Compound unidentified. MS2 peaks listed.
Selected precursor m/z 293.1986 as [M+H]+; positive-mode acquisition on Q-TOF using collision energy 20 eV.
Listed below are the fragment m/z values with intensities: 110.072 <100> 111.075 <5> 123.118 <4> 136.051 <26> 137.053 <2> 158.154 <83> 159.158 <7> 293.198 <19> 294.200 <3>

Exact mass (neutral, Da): 292.1899
Which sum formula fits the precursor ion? C15H25N4O2+
Can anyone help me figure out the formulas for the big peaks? 158.154 C9H20NO+; 136.051 C6H6N3O+; 123.118 C9H15+; 110.072 C5H8N3+
Deduce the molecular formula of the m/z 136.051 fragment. C6H6N3O+
Loss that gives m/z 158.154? C6H5N3O
Suggest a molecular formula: C15H24N4O2
Rings/DBs: 6
Which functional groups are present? urea
Predicted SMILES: Cc1nnccc1NC(=O)NCCC1CCC(C)(C)CO1
